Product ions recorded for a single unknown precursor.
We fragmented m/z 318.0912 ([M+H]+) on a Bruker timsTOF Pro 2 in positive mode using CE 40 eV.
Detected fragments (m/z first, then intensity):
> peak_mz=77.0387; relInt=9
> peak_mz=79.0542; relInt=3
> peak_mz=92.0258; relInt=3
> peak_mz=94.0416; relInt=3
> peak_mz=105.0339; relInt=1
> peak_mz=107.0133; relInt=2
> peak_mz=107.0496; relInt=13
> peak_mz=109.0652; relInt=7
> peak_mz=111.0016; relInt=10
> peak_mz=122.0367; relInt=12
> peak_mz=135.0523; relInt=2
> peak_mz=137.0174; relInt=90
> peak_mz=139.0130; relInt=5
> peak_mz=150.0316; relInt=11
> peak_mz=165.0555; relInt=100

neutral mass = 317.0834
precursor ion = C15H16N3O3S+
fragments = 165.0555 C9H9O3+; 137.0174 C6H5N2S+; 107.0496 C7H7O+
formula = C15H15N3O3S
smiles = COc1ccc(OC)c(C(=O)NCc2cn3ccsc3n2)c1
